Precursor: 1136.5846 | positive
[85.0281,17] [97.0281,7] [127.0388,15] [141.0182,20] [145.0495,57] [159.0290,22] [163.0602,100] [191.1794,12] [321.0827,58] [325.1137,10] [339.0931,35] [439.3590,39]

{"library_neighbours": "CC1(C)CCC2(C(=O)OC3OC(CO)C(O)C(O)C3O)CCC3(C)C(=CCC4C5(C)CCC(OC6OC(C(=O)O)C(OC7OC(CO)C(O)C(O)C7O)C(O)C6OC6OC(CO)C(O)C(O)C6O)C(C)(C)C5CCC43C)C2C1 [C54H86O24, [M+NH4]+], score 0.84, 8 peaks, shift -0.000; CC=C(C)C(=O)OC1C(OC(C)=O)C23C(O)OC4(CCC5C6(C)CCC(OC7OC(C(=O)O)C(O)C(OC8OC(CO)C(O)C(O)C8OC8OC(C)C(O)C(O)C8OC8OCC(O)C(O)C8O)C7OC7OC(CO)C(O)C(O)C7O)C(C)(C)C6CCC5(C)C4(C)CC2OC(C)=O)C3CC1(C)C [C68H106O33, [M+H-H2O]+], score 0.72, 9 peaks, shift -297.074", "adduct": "[M+NH4]+", "formula": "C54H86O24", "fragments": "163.0602 C6H11O5+, 159.0290 C6H7O5+, 145.0495 C6H9O4+, 141.0182 C6H5O4+, 127.0388 C6H7O3+, 97.0281 C5H5O2+, 85.0281 C4H5O2+", "class": "Prenol lipids / Terpene glycosides", "smiles": "CC1(C)CCC2(C(=O)OC3OC(CO)C(O)C(O)C3O)CCC3(C)C(=CCC4C5(C)CCC(OC6OC(C(=O)O)C(OC7OC(CO)C(O)C(O)C7O)C(OC7OC(CO)C(O)C(O)C7O)C6O)C(C)(C)C5CCC43C)C2C1", "instrument": "Orbitrap ID-X", "collision_energy": "NCE 20%"}
